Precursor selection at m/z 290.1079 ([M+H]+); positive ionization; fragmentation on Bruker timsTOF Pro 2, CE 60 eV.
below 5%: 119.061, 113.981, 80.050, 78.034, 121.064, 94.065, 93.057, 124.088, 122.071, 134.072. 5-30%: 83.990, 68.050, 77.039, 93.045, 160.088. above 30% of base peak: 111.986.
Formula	C13H15N5OS
Smiles	O=C(NCc1nnc(C2CC2)n1C1CC1)c1cscn1
